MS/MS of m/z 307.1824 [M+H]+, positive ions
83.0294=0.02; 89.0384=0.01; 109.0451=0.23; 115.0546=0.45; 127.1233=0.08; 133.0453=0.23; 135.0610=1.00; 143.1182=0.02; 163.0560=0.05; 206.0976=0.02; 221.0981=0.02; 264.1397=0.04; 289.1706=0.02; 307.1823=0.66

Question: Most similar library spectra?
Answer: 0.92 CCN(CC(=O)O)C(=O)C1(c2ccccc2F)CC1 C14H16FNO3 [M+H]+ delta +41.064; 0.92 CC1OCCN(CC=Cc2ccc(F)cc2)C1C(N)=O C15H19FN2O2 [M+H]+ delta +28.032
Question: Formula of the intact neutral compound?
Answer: C17H23FN2O2
Question: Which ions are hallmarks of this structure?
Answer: 109.0451 = fluorobenzyl
Question: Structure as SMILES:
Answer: CC(O)CN1CCN(C(=O)C2(c3ccc(F)cc3)CC2)CC1
Question: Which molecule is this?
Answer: 1-{4-[1-(4-fluorophenyl)cyclopropanecarbonyl]piperazin-1-yl}propan-2-ol
Question: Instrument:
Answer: Bruker timsTOF Pro 2
Question: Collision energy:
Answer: 20/40/60 eV combined
Question: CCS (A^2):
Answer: 172.5
